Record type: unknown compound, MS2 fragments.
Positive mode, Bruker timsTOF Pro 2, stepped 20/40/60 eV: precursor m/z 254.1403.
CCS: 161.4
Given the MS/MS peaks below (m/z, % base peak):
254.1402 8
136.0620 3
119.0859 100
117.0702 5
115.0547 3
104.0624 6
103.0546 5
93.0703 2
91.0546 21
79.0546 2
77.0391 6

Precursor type [M+H]+; M(neutral) = 254.1403 - 1.0073 = 253.1330 Da.
10 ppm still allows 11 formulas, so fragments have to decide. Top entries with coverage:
C14H15N5 +1.1 ppm, 100%
C11H16FN5O -3.4 ppm, 100%
C13H20ClN3 -6.1 ppm, 96%
C13H19NO4 +6.4 ppm, 96%
C8H17F2N5O2 -7.9 ppm, 74%
Candidate C14H15N5 preferred (+1.1 ppm, RDBE 10); candidates such as C11H16FN5O achieve the same coverage only with more heteroatom kinds.
Formulas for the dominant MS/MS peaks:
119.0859 C9H11+, loss of C5H5N5
117.0702 C9H9+, loss of C5H7N5
104.0624 C8H8+, loss of C6H8N5
91.0546 C7H7+, loss of C7H9N5; benzyl/tropylium
77.0391 C6H5+, loss of C8H11N5; phenyl
Cleavage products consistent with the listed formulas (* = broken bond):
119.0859 *Cc1cc(C)ccc1C
117.0702 *Cc1cc(C)ccc1C
104.0624 *c1cc(C)ccc1C
On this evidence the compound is 9-[(2,5-dimethylphenyl)methyl]-9H-purin-6-amine (C14H15N5), SMILES c12ncnc(N)c1ncn2Cc1cc(C)ccc1C.
Alternative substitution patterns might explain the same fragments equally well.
